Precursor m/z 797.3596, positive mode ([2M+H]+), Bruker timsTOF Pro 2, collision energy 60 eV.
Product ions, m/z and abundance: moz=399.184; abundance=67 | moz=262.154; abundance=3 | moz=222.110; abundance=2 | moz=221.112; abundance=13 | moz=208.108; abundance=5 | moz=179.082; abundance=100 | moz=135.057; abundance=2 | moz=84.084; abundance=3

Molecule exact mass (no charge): 398.1754. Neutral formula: C21H23FN4O3. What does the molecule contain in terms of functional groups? amide, nitrile, benzene ring, piperidine, pyrazole, aryl fluoride. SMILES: CC1Cc2c(C(=O)N3CCC(Oc4ccc(C#N)cc4F)CC3)n[nH]c2C(C)O1.
